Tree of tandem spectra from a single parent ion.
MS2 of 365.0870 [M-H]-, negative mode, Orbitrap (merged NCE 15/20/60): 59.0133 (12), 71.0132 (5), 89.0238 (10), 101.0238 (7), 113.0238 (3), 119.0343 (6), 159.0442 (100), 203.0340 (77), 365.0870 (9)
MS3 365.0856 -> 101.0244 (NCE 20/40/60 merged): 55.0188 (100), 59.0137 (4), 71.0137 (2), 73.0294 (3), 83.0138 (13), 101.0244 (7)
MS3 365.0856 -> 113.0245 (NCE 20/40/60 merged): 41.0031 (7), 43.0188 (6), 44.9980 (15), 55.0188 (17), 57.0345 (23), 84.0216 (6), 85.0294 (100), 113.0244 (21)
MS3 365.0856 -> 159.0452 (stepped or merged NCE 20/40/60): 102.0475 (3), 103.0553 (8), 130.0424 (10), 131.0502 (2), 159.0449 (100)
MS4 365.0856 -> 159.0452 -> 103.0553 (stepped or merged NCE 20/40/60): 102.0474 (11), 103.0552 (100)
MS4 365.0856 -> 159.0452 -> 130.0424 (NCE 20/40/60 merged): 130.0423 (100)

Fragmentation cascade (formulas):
C17H17O9- -(C13H12O6)-> C4H5O3-
C17H17O9- -(C12H12O6)-> C5H5O3-
C17H17O9- -(C7H10O7)-> C10H7O2- -(C2O2)-> C8H7-
C17H17O9- -(C7H10O7)-> C10H7O2- -(CHO)-> C9H6O-
Top-ranked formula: C17H18O9
Structural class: Organooxygen compounds / Carbohydrates and carbohydrate conjugates
What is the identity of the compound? Isopsoralenoside
Inferred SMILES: O=C(O)C=Cc1ccc2occc2c1OC1OC(CO)C(O)C(O)C1O
